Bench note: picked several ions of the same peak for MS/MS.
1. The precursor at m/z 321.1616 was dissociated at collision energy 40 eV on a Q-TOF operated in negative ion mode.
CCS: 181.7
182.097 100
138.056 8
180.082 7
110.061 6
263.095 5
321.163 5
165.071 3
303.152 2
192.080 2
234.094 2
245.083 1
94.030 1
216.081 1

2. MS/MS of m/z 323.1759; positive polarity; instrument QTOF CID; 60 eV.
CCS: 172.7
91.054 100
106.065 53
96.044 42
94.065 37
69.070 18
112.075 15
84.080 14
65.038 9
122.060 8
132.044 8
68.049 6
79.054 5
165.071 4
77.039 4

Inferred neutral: 322.1689 from 321.1616 as [M-H]-; 322.1686 from 323.1759 as [M+H]+
Question: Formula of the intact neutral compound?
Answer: C20H22N2O2
Question: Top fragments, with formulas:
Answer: from the [M-H]- precursor, 263.095 C17H13NO2-; 182.097 C13H12N-; 180.082 C13H10N-; 138.056 C7H8NO2-; 110.061 C6H8NO-
Question: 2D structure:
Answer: CC1CC(C(=O)Nc2ccccc2Cc2ccccc2)CC(=O)N1
